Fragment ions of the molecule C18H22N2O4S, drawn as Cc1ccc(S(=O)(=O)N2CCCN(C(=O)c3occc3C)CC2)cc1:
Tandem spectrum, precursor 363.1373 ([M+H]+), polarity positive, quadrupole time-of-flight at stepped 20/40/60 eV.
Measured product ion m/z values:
(81.034, 2); (91.055, 16); (109.029, 100); (126.079, 7); (155.016, 12); (253.064, 6); (281.096, 49); (363.138, 30)
Collision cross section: 260.0
